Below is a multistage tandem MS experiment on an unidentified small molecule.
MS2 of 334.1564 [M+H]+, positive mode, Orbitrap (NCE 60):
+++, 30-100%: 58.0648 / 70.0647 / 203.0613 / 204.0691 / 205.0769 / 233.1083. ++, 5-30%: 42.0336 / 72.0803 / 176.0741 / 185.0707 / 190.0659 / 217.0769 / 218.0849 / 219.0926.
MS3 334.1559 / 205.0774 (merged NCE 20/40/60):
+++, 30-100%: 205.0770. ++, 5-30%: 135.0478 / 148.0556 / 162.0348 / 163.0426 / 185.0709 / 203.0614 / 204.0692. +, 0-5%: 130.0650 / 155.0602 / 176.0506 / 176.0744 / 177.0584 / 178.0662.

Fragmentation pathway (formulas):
C17H21FN3O3+, minus C6H11NO2 gives C11H10FN2O+
formula: C17H20FN3O3
smiles: Fc1cc2c(=O)c(C(=O)O)cn(CC)c2cc1N1CCN(C)CC1
name: Pefloxacin
